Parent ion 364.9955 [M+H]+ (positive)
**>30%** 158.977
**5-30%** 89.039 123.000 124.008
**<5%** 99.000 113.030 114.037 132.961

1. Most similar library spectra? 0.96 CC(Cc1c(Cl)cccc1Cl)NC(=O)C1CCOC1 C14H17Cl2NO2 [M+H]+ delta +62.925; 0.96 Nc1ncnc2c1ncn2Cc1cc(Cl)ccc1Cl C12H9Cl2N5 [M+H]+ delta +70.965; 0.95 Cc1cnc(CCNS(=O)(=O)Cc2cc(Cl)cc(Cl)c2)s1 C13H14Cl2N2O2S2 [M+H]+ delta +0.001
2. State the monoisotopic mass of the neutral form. 363.9874
3. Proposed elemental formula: C13H14Cl2N2O2S2
4. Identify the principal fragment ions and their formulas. 124.008 C5H4N2S+; 123.000 C5H3N2S+; 114.037 C5H8NS+; 89.039 C7H5+
5. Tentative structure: Cc1cnc(CCNS(=O)(=O)Cc2c(Cl)cccc2Cl)s1
6. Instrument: Bruker timsTOF Pro 2
7. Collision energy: 60 eV
8. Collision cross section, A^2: 174.4
